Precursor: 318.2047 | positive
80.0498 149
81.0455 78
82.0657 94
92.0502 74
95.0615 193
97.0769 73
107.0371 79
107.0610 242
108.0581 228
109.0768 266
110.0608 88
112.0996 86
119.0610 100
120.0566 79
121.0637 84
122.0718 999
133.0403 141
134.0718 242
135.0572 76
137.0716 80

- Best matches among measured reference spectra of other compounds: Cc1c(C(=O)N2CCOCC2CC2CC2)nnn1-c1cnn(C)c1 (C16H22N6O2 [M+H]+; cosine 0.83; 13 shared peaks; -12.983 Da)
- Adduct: [M+H]+
- Determine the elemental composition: C15H23N7O
- Index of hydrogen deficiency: 8
- Functional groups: amide, tertiary amine, piperazine, pyrazole
- Proposed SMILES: CCN1CCN(C(=O)c2nnn(-c3cnn(C)c3)c2C)C(C)C1
- Instrument: Bruker timsTOF Pro 2
- Energy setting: 60 eV
- Collision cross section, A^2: 180.0
